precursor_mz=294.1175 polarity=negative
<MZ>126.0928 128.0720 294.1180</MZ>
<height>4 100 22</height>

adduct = [M-H]-
formula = C15H21NO3S
precursor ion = C15H20NO3S-
fragments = 128.0720 C6H10NO2-, 126.0928 C7H12NO-
rdbe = 6
smiles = Cc1ccc(CCCC(=O)N2CCCCC2C(=O)O)s1
instrument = Bruker timsTOF Pro 2
collision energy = 20/40/60 eV combined
ccs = 175.2
